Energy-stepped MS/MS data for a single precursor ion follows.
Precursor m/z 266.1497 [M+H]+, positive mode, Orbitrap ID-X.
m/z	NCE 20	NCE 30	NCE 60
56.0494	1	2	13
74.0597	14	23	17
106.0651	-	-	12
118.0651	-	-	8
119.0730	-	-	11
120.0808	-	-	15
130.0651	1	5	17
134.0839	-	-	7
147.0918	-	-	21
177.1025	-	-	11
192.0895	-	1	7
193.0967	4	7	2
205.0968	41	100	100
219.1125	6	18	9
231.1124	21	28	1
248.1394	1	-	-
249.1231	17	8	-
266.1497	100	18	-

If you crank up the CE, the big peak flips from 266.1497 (C13H20N3O3+) to 205.0968 (C11H13N2O2+).
FORMULA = C13H19N3O3
SMILES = NCC(O)CNc1ccc(N2CCOCC2=O)cc1
